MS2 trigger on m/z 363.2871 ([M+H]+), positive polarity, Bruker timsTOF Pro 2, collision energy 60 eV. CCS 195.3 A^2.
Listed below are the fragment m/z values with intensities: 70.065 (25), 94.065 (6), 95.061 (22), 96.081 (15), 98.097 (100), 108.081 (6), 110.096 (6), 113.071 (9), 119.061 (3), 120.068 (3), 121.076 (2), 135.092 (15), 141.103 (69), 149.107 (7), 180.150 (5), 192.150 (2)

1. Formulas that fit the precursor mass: C19H34N6O (+1.1 ppm), C16H35FN6O2 (-2.0 ppm), C18H38N2O5 (+4.8 ppm), C16H38N6OS (-8.2 ppm), C20H39FO4 (-9.4 ppm); 14 CHNOPSFCl formulas within 10 ppm
2. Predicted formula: C19H34N6O
3. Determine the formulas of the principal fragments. 141.103 C7H13N2O+; 98.097 C6H12N+; 96.081 C6H10N+; 95.061 C5H7N2+; 70.065 C4H8N+
4. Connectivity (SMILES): CN1CCC(NC(=O)N(C)CC2CCCN(C)C2c2cnn(C)c2)CC1
